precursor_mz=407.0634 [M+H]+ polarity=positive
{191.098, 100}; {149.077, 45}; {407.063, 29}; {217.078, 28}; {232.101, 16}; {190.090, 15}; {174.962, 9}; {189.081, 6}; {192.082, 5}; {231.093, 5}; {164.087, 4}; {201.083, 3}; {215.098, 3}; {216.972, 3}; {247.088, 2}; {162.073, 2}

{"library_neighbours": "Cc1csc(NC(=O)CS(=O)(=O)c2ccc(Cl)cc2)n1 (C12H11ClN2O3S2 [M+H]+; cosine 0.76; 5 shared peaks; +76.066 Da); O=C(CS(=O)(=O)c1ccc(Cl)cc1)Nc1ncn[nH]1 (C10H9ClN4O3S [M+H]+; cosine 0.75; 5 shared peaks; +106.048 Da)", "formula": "C19H16ClFN2O3S", "groups": "sulfone, benzene ring, aryl fluoride, aryl chloride", "smiles": "Clc1ccc(S(=O)(=O)Cc2nc(C3(c4cc(F)ccc4C)CC3)no2)cc1", "instrument": "Bruker timsTOF Pro 2", "collision_energy": "20 eV", "ccs": "193.4"}
